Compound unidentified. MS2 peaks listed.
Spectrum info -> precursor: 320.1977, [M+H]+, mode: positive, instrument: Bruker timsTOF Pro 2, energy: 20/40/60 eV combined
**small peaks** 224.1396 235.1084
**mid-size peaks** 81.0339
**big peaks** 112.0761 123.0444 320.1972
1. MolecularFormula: C17H25N3O3
2. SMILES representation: Cc1cc(C(=O)N2CCN(C(=O)N3CCCCC3)CC2)c(C)o1
3. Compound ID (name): 1-(2,5-dimethylfuran-3-carbonyl)-4-(piperidine-1-carbonyl)piperazine
